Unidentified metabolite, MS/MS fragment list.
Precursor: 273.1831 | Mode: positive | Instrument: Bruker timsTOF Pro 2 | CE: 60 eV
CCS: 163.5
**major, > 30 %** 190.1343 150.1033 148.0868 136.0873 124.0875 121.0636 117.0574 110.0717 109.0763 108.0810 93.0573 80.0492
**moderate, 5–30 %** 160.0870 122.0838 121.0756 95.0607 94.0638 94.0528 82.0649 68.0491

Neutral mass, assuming [M+H]+: 273.1831 - 1.0073 = 272.1758 Da.
Only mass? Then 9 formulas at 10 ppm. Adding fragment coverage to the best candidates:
C11H21FN6O -1.0 ppm, 84%
C14H20N6 +3.2 ppm, 98%
C13H24N2O4 +8.1 ppm, 71%
C11H24N6S -9.2 ppm, 80%
Fragment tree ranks C14H20N6 first (+3.2 ppm, RDBE 8).
Top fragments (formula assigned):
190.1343 C11H16N3+, loss of C3H5N3
150.1033 C8H12N3+, loss of C6H9N3
136.0873 C7H10N3+, loss of C7H11N3
124.0875 C6H10N3+, loss of C8H11N3
121.0636 C6H7N3+, loss of C8H14N3
110.0717 C5H8N3+, loss of C9H13N3
109.0763 C6H9N2+, loss of C8H12N4
Pretty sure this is Cc1nc(C)c(C)c(N2CCC(c3nncn3C)C2)n1 - formula checks out as C14H20N6.
